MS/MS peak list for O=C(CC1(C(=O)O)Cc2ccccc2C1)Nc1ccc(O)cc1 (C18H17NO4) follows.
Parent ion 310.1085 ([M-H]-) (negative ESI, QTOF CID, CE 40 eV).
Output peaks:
(107.0366 18) (108.0448 100) [C6H6NO-] (115.0547 8) [C9H7-] (129.0699 4) [C10H9-] (134.0241 6) [C7H4NO2-] (157.0655 17) [C11H9O-] (183.0450 23) [C12H7O2-] (264.1031 7) [C17H14NO2-]
